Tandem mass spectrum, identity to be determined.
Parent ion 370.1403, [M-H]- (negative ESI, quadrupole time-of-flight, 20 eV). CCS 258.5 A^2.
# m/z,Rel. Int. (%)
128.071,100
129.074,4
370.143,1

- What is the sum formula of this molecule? C19H21N3O5
- Any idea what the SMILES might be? COc1ccc(Oc2ccc(NC(=O)N3CCCC(C(=O)O)C3)cn2)cc1
